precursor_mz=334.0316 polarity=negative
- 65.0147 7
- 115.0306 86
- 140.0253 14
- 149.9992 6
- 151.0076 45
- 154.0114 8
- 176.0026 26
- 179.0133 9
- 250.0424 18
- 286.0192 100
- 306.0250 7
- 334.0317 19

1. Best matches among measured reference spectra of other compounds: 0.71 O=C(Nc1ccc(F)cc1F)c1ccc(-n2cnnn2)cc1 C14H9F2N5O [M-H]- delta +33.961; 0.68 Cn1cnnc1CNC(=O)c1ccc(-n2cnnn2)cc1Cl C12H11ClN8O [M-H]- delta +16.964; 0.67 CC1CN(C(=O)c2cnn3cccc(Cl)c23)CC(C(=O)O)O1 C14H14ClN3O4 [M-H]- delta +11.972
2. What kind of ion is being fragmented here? [M-H]-
3. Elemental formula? C14H8ClF2N5O
4. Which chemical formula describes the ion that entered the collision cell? C14H7ClF2N5O-
5. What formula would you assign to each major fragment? 179.0133 C7H4ClN4-; 154.0114 C7H2F2NO-
6. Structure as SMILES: O=C(Nc1ccc(F)cc1F)c1ccc(-n2cnnn2)cc1Cl
7. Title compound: 2-chloro-N-(2,4-difluorophenyl)-4-(1H-1,2,3,4-tetrazol-1-yl)benzamide
8. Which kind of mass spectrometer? Bruker timsTOF Pro 2
9. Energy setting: stepped 20/40/60 eV
10. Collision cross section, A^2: 172.6
